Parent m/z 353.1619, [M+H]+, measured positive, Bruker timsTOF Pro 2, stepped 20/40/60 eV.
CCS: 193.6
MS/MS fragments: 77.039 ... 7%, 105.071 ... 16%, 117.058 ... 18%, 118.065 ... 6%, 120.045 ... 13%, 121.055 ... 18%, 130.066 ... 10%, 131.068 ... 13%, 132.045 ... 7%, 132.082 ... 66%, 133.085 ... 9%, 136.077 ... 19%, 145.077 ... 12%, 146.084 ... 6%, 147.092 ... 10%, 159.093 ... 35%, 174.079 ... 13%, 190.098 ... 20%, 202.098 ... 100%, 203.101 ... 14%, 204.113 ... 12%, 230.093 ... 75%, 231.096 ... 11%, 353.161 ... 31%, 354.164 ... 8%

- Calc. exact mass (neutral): 352.1535
- Assigned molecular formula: C19H20N4O3
- Which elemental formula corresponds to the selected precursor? C19H21N4O3+
- Assigned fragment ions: 230.093 C12H12N3O2+; 204.113 C11H14N3O+; 202.098 C11H12N3O+; 190.098 C10H12N3O+; 136.077 C8H10NO+; 120.045 C7H6NO+; 117.058 C8H7N+; 105.071 C8H9+
- SMILES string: COc1ccccc1NC(=O)Cn1c(=O)ncn1-c1cc(C)ccc1C
